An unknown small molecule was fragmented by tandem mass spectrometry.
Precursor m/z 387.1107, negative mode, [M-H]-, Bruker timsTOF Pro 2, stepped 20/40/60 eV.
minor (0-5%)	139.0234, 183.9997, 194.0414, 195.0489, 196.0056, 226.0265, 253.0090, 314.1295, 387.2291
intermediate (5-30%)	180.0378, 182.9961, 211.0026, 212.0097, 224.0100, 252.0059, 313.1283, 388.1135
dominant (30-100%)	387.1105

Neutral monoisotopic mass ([M-H]-): 387.1107 + 1.0073 = 388.1180 Da
Filtering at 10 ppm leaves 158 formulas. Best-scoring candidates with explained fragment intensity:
C14H16N10O2S +0.3 ppm, 84%
C18H17FN4O5 -0.8 ppm, 73%
C14H21F4N2O4P +1.2 ppm, 80%
C19H18F2N4OS +2.7 ppm, 82%
The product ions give C19H18F2N4OS and C14H16N10O2S the same support; formula: C19H18F2N4OS (+2.7 ppm, RDBE 12).
Sub-formulas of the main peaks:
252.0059 C10H4F2N3OS-, loss of C9H13N
226.0265 C9H6F2N3S-, loss of C10H11NO
224.0100 C9H4F2N3S-, loss of C10H13NO
212.0097 C8H4F2N3S-, loss of C11H13NO
180.0378 C8H4F2N3-, loss of C11H13NOS
Verdict: c1(F)cc(F)cc(-c2nc(SCC(=O)NCCCc3ccccc3)n[nH]2)c1 (formula C19H18F2N4OS).
